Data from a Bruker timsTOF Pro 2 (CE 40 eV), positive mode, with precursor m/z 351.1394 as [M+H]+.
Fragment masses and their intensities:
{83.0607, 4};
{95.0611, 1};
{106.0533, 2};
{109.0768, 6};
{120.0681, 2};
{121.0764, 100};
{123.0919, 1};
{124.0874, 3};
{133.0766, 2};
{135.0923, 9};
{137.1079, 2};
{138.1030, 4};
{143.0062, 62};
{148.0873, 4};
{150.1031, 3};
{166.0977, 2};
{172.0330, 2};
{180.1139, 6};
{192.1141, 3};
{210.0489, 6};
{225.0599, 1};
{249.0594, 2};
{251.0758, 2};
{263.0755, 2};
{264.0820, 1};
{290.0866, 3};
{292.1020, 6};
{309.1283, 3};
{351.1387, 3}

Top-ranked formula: C17H20ClFN4O. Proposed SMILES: CC(=O)NC1CN(Cc2ccc(Cl)cc2F)CC1c1nccn1C.
